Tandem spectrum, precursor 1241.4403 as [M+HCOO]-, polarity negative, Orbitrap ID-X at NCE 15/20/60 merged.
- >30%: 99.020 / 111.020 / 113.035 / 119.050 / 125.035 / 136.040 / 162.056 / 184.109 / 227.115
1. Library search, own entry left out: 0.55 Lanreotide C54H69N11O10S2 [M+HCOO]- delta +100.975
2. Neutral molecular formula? C56H68N12O14S2
3. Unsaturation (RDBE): 29
4. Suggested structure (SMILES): CC(=O)NC(Cc1ccc([N+](=O)[O-])cc1)C(=O)NC1CSSCC(C(=O)NC(Cc2ccc(O)cc2)C(N)=O)NC(=O)C(C(C)O)NC(=O)C(CCCCN)NC(=O)C(Cc2c[nH]c3ccccc23)NC(=O)C(Cc2ccc(O)cc2)NC1=O
